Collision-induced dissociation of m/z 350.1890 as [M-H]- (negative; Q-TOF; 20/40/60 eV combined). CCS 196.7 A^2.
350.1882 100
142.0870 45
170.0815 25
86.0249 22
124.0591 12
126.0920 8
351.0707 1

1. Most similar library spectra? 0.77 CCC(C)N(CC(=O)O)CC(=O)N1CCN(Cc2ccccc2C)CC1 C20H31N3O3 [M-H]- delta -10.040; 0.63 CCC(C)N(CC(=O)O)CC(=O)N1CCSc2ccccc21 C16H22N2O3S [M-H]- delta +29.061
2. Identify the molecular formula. C18H26FN3O3
3. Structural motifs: carboxylic acid, amide, tertiary amine, aniline nitrogen, benzene ring, piperazine, aryl fluoride
4. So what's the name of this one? 2-[(butan-2-yl)({2-[4-(2-fluorophenyl)piperazin-1-yl]-2-oxoethyl})amino]acetic acid
5. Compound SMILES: CCC(C)N(CC(=O)O)CC(=O)N1CCN(c2ccccc2F)CC1
